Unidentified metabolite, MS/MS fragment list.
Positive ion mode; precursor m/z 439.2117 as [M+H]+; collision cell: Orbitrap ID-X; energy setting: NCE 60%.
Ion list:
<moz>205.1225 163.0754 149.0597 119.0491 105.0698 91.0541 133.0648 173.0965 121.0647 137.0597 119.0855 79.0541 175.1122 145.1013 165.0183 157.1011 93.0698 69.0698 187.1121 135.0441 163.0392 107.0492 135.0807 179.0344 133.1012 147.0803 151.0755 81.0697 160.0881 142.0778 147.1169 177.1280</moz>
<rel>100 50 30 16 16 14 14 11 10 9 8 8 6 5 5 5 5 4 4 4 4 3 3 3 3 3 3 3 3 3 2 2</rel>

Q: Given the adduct [M+H]+, what is the neutral mass? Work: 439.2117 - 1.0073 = 438.2044 Da.
Mass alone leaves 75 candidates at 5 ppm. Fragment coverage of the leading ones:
C26H30O6 +0.4 ppm, 99%
C23H31FO7 -2.2 ppm, 99%
C21H31ClN4O4 +2.4 ppm, 100%
C20H31N4O5P +2.8 ppm, 100%
Rather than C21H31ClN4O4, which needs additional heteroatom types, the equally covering C26H30O6 is selected (+0.4 ppm, RDBE 12).
Key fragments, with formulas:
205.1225 C13H17O2+, loss of C13H14O4
173.0965 C12H13O+, loss of C14H18O5
163.0754 C10H11O2+, loss of C16H20O4
149.0597 C9H9O2+, loss of C17H22O4
133.0648 C9H9O+, loss of C17H22O5
121.0647 C8H9O+, loss of C18H22O5
119.0491 C8H7O+, loss of C18H24O5
105.0698 C8H9+, loss of C18H22O6
91.0541 C7H7+, loss of C19H24O6; benzyl/tropylium
We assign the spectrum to Tomentosanol A, formula C26H30O6, SMILES C=CC(C)(C)c1cc(C2COc3cc(O)c(CC=C(C)C)c(O)c3C2=O)c(OC)cc1O.
NP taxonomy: Shikimates and Phenylpropanoids > Isoflavonoids > Isoflavanones
Isolated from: Sophora tonkinensis, Sophora tomentosa
